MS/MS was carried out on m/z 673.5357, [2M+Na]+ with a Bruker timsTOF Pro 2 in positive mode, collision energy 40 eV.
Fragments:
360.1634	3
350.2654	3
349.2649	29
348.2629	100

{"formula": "C18H35N3O2"}
